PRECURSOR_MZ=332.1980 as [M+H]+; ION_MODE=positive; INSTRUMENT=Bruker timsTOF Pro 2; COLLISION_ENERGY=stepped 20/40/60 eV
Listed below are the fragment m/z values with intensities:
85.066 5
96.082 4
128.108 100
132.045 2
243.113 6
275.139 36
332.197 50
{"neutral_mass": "331.1896", "precursor_ion": "C18H26N3O3+", "fragments": "275.139 C15H19N2O3+, 243.113 C14H15N2O2+, 128.108 C7H14NO+, 96.082 C6H10N+, 85.066 C5H9O+", "formula": "C18H25N3O3", "rdbe": "8", "groups": "amide; methoxy; tertiary amine; benzene ring; piperidine", "smiles": "COC1CCN(CC(=O)Nc2ccccc2C(=O)NC2CC2)CC1"}
